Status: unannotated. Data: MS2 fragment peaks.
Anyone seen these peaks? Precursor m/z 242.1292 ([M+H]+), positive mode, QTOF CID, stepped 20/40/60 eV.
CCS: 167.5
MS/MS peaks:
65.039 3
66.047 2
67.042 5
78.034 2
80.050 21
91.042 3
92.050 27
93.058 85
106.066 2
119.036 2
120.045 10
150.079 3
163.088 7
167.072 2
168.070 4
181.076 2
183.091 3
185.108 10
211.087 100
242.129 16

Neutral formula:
C14H15N3O
SMILES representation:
CNC(=O)c1ccc(NCc2ccncc2)cc1
